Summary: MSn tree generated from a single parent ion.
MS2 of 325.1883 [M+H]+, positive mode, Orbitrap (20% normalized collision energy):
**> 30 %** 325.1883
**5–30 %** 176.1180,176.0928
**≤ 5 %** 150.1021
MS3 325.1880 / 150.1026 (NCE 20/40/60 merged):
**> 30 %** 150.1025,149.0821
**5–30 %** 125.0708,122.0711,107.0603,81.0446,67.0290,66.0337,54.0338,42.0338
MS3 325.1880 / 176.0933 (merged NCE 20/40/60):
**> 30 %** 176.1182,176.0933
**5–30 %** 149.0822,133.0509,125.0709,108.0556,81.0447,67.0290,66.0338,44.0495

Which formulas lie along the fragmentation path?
C16H21N8+, minus C8H9N5 gives C8H12N3+
C16H21N8+, minus C8H11N3 gives C8H10N5+
FORMULA	C16H20N8
SMILES	Cc1cc(C)nc(N2CCN(c3ncnc4ncn(C)c34)CC2)n1
